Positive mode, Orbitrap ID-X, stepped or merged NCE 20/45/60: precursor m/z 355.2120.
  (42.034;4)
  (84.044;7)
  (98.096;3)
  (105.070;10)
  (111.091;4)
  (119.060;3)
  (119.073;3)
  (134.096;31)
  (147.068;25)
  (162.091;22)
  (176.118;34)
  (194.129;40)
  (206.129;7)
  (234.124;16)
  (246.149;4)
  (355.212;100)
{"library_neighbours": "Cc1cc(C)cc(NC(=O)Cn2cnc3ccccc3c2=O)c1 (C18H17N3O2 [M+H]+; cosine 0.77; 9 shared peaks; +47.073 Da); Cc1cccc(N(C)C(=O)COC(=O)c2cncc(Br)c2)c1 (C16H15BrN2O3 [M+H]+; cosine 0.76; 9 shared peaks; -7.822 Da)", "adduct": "[M+H]+", "neutral_mass": "354.2056", "formula": "C20H26N4O2", "precursor_ion": "C20H27N4O2+", "smiles": "Cc1cccc(N(C)C(=O)Cn2c(N3CCCCC3)nc(C)cc2=O)c1", "name": "N-METHYL-2-[4-METHYL-6-OXO-2-(PIPERIDIN-1-YL)-1,6-DIHYDROPYRIMIDIN-1-YL]-N-(3-METHYLPHENYL)ACETAMIDE"}
